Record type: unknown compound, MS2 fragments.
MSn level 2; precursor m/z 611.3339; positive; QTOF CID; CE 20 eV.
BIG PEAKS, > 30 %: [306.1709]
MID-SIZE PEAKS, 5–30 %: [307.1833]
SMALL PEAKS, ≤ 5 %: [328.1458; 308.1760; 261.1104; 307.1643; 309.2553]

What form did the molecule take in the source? [2M+H]+
So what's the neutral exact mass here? 305.1627
Calculated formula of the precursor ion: C34H47N2O8+
Top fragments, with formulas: 306.1709 C17H24NO4+
Calculated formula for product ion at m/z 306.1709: C17H24NO4+
Based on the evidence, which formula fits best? C17H23NO4
Sum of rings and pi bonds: 7
What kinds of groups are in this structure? carboxylic acid; amide; benzene ring
State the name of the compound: 3-[2-(2-methylphenyl)-N-(oxan-4-yl)acetamido]propanoic acid
Q: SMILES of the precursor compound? Cc1ccccc1CC(=O)N(CCC(=O)O)C1CCOCC1
